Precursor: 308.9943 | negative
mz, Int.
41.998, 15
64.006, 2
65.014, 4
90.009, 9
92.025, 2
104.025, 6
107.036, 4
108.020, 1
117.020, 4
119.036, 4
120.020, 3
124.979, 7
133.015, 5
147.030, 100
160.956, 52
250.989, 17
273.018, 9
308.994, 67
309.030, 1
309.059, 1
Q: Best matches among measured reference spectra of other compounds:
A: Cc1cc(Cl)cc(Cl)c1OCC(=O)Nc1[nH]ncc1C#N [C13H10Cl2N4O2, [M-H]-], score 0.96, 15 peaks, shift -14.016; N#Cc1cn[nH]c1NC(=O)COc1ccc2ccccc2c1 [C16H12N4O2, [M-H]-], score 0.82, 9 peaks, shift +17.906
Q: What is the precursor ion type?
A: [M-H]-
Q: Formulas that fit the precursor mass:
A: C10H12ClFN2O2S2 (+1.0 ppm), C12H8Cl2N4O2 (-2.8 ppm), C13H2F4N2O3 (+4.6 ppm), C16H7O5P (-4.9 ppm); 44 CHNOPSFCl formulas within 5 ppm
Q: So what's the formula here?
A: C12H8Cl2N4O2
Q: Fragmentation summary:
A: 160.956 C6H3Cl2O-; 147.030 C6H3N4O-; 41.998 CNO-
Q: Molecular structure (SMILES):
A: c1cc(Cl)cc(Cl)c1OCC(=O)Nc1[nH]ncc1C#N
Q: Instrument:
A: Orbitrap ID-X
Q: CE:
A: NCE 20/30/60 merged
